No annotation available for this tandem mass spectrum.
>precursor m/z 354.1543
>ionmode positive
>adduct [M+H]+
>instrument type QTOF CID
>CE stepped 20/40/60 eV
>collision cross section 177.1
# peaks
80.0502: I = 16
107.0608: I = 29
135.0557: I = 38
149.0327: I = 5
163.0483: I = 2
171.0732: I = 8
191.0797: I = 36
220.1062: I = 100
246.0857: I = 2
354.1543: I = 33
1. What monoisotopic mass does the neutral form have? 353.1463
2. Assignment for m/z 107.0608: C6H7N2+
3. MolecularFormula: C16H18F3N5O
4. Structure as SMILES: O=C(c1c[nH]nc1C1CC1)N1CCCC(c2ncc(C(F)(F)F)[nH]2)C1
5. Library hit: 1-(3-cyclopropyl-1H-pyrazole-4-carbonyl)-3-[5-(trifluoromethyl)-1H-imidazol-2-yl]piperidine
